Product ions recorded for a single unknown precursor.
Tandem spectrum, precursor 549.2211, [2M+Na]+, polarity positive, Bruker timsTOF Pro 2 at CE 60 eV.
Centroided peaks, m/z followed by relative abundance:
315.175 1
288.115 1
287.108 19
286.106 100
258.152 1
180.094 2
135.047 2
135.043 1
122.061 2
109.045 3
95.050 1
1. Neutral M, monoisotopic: 263.1158
2. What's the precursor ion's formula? C28H34N2NaO8+
3. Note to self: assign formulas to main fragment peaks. 286.106 C14H17NNaO4+
4. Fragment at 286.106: C14H17NNaO4+
5. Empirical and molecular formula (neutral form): C14H17NO4
6. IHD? 7
7. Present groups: amide, benzene ring
8. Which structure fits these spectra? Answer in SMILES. CN(Cc1ccc2c(c1)OCO2)C(=O)C1CCCO1
